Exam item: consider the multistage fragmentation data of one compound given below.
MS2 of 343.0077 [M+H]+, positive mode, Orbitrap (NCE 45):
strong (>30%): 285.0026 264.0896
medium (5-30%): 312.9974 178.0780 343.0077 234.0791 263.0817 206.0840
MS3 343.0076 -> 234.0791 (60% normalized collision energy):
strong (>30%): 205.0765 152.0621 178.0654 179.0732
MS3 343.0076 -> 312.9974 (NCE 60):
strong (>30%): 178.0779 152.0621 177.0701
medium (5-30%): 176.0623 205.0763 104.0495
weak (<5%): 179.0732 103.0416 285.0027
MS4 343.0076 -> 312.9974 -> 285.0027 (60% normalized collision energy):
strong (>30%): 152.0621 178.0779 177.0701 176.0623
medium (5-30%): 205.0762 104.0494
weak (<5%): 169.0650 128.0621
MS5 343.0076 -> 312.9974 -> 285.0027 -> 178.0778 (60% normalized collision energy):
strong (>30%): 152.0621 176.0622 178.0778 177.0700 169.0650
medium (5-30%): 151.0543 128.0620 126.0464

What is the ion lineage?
C16H12BrN2O2+ -(CH2BrO)-> C15H10N2O+
C16H12BrN2O2+ -(CH2O)-> C15H10BrN2O+ -(CO)-> C14H10BrN2+
{"formula": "C16H11BrN2O2", "class": "Pyrazoles", "smiles": "Brc1cccc(-c2cc(-c3ccc4c(c3)OCO4)[nH]n2)c1"}
